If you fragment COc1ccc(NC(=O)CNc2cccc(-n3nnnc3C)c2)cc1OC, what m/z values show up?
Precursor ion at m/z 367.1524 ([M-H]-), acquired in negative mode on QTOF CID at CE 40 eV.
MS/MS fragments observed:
strong (>30%): 149.011 164.036 [C8H6NO3-]
medium (5-30%): 92.050 [C6H6N-] 122.023 145.064 146.066 158.071
weak (<5%): 158.020
Ion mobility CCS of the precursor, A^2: 211.8
